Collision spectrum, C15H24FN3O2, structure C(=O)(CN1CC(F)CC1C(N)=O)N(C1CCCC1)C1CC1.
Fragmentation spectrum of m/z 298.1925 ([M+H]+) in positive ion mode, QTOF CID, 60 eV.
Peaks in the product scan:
peakList <- data.frame(mass = c(68.0503, 80.0503, 88.0565, 102.0720),
  height = c(18, 16, 100, 3),
  assignment = c("C4H6N+", NA, "C4H7FN+", "C5H9FN+"))
CCS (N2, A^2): 173.4
